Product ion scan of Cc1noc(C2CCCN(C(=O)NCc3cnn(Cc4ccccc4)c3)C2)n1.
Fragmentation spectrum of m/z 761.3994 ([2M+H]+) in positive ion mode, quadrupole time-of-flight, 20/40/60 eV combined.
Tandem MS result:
91.055 : 14 [C7H7+]
159.093 : 7 [C10H11N2+]
171.091 : 100 [C11H11N2+]
381.203 : 42 [C20H25N6O2+]
CCS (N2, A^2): 266.1
